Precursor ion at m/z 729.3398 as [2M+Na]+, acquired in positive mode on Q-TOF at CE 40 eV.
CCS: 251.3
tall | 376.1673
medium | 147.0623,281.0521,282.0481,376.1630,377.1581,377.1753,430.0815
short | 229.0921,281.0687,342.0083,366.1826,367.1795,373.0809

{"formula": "C20H23N3O3", "rdbe": "11", "groups": "lactam; methoxy; urea; benzene ring", "smiles": "COc1ccc(CCNC(=O)NC2CCN(c3ccccc3)C2=O)cc1"}
